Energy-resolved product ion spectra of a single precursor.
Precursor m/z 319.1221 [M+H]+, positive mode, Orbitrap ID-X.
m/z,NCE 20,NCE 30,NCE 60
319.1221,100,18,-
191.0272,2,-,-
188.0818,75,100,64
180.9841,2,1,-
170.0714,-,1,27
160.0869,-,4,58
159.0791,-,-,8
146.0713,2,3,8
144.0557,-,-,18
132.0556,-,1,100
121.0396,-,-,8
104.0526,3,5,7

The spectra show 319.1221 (C15H19N4O2S+) as the strongest signal at low energy, with 132.0556 (C7H6N3+) taking its place at high energy.
Fragments	188.0818 C10H10N3O+, 170.0714 C10H8N3+, 160.0869 C9H10N3+, 144.0557 C8H6N3+, 132.0556 C7H6N3+
Formula	C15H18N4O2S
Name	6-[2-(Thiomorpholine-4-carbonyl)morpholin-4-yl]pyridine-2-carbonitrile
Smiles	N#Cc1cccc(N2CCOC(C(=O)N3CCSCC3)C2)n1
